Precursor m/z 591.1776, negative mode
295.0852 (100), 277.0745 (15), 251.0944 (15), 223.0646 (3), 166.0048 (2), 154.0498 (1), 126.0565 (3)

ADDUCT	[2M-H]-
FORMULA	C14H17ClN2O3
RDBE	7
SMILES	O=C(O)C1CCCN1CC(=O)NCc1cccc(Cl)c1
INSTRUMENT	Bruker timsTOF Pro 2
COLLISION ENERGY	20/40/60 eV combined
CCS	233.4
